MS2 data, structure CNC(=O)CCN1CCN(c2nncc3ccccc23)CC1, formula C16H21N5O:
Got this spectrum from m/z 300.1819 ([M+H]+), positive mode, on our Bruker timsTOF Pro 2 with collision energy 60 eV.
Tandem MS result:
major [over 30%]:
129.046 [C8H5N2+],172.088 [C10H10N3+]
moderate [5 to 30%]:
102.034,117.058,131.061 [C8H7N2+],146.073 [C8H8N3+],170.072 [C10H8N3+],198.104 [C12H12N3+]
